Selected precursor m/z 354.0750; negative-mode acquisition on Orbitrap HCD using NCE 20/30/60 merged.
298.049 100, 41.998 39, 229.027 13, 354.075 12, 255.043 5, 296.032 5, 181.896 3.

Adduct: [M-H]-
Neutral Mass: 355.0836
Formula: C17H14ClN5O2
Smiles: c1cc(-c2nc3ncc4c(=O)n(CCCO)ccc4n3n2)ccc1Cl
